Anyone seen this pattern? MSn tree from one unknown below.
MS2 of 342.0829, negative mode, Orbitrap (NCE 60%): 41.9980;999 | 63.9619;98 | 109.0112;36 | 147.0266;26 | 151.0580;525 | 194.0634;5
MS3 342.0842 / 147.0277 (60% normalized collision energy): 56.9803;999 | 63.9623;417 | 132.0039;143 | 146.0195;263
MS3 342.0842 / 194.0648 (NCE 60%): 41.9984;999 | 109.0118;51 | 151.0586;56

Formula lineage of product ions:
C15H20NO4S2-, minus C6H13NO4S gives C9H7S-
C15H20NO4S2-, minus C5H8O3S gives C10H12NOS-
Which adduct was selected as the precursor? [M-H]-
Based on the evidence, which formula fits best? C15H21NO4S2
SMILES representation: C1c2cc(C(=O)NS(=O)(=O)CC3CCCO3)sc2CCC1C
